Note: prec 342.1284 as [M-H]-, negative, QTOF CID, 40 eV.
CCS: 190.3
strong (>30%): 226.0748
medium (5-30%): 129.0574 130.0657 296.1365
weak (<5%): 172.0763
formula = C18H21N3O2S
smiles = C1CCN(C(=O)C2CSCN2C(=O)c2cc3ccc(C)cc3[nH]2)C1
name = 6-methyl-2-[4-(pyrrolidine-1-carbonyl)-1,3-thiazolidine-3-carbonyl]-1H-indole
